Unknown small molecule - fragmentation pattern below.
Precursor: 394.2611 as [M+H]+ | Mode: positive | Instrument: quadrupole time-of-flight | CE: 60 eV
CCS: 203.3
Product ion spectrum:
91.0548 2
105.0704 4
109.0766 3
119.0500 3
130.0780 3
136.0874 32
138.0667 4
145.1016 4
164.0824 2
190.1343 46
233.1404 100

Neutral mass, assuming [M+H]+: 394.2611 - 1.0073 = 393.2538 Da.
We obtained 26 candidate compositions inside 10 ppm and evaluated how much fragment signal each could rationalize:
C20H32FN5O2 -0.5 ppm, 99%
C23H31N5O +2.4 ppm, 99%
C20H35N5OS -6.1 ppm, 99%
Result: C23H31N5O (+2.4 ppm, RDBE 11). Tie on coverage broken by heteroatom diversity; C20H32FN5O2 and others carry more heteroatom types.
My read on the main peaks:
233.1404 C12H17N4O+, loss of C11H15N
190.1343 C11H16N3+, loss of C12H16N2O
145.1016 C11H13+, loss of C12H19N5O
138.0667 C6H8N3O+, loss of C17H24N2
136.0874 C7H10N3+, loss of C16H22N2O
Parts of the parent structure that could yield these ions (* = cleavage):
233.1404 *C(=O)NC1CCN(c2cc(C)nc(C)n2)CC1
190.1343 *C1CCN(c2cc(C)nc(C)n2)CC1
145.1016 *CCCC(*)c1ccccc1C
So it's Cc1cc(N2CCC(NC(=O)N3CCCC3c3ccccc3C)CC2)nc(C)n1, which fits C23H31N5O.
